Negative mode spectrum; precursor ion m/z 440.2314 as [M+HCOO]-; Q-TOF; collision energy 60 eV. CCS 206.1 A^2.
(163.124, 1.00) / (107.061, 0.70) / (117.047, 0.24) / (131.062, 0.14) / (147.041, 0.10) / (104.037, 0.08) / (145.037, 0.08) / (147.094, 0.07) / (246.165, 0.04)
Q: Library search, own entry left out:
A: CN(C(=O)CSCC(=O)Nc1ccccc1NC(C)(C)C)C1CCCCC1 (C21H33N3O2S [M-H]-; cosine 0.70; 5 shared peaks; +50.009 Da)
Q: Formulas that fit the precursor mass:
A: C19H38FNO2S2 (+1.0 ppm), C22H29N5O2 (+2.7 ppm), C18H34FNO7 (+3.2 ppm), C14H33N7O4S (+4.4 ppm), C21H33NO6 (+6.1 ppm); 38 CHNOPSFCl formulas within 10 ppm
Q: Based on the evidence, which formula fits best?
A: C22H29N5O2
Q: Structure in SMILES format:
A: CC(C)Cn1ncc(C(=O)NC2CCN(c3ccccc3C(N)=O)C2)c1C1CC1
Q: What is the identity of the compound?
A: N-[1-(2-carbamoylphenyl)pyrrolidin-3-yl]-5-cyclopropyl-1-(2-methylpropyl)-1H-pyrazole-4-carboxamide
